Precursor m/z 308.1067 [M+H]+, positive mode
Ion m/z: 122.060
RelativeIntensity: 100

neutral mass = 307.0991
formula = C14H17N3O3S
smiles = Cc1nc(C(C)NC(=O)c2ccn(C)c2C)sc1C(=O)O
instrument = Bruker timsTOF Pro 2
collision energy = 20 eV
ccs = 170.7
